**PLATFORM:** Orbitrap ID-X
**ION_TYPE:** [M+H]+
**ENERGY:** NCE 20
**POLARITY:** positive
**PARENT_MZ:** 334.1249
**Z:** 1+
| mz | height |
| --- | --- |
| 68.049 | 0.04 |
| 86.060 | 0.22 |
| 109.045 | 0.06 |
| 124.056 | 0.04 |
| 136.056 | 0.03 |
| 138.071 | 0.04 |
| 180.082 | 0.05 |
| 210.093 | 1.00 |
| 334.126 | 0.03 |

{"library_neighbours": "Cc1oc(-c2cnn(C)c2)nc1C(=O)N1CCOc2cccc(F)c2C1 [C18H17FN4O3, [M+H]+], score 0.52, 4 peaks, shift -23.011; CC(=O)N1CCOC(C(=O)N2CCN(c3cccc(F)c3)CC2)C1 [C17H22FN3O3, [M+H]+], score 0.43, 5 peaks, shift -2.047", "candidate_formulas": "C18H17F2NO3 (-0.1 ppm), C15H22Cl2FN3 (+0.4 ppm), C13H20F5NOS (-2.9 ppm); 33 CHNOPSFCl formulas within 5 ppm", "formula": "C18H17F2NO3", "fragments": "210.093 C11H13FNO2+; 180.082 C10H11FNO+; 138.071 C8H9FN+; 124.056 C7H7FN+; 109.045 C7H6F+; 86.060 C4H8NO+; 68.049 C4H6N+", "smiles": "OCC12COC(c3ccc(F)cc3)N1C(c1ccc(F)cc1)OC2"}
